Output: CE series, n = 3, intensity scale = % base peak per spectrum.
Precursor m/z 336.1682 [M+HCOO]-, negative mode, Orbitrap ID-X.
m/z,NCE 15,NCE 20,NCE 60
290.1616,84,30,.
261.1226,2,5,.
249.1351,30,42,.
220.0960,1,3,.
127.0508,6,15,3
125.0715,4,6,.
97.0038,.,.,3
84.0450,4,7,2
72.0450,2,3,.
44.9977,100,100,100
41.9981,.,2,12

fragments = 290.1616 C14H20N5O2-, 127.0508 C5H7N2O2-, 41.9981 CNO-
formula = C14H21N5O2
smiles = CCc1onc(C)c1NC(=O)NCc1c(C)nn(C)c1C
